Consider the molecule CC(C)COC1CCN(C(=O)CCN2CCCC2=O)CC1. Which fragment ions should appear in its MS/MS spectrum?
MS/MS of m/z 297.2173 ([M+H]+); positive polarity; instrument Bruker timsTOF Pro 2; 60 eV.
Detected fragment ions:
# MZ, Abundance [%], annotation
68.0503, 2, C4H6N+
69.0348, 11, C4H5O+
70.0660, 34, C4H8N+
84.0816, 10, C5H10N+
86.0611, 8, C4H8NO+
98.0606, 100, C5H8NO+
CCS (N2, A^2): 177.5
